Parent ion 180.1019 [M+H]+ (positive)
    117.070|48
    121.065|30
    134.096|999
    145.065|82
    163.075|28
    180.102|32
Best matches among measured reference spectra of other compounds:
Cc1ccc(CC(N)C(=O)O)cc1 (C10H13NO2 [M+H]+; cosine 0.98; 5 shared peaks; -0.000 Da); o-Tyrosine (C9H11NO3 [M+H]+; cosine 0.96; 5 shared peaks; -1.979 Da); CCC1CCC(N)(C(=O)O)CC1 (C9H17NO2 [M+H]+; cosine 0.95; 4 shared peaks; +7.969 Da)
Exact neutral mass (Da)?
179.0946
Formula:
C10H13NO2
What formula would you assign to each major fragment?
145.065 C10H9O+; 134.096 C9H12N+; 117.070 C9H9+
What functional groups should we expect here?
carboxylic acid; primary amine; benzene ring
Annotated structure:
Cc1cccc(CC(N)C(=O)O)c1
Which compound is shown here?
3-Methyl-L-phenylalanine
Instrument:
Orbitrap ID-X
Energy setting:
20% (normalized)
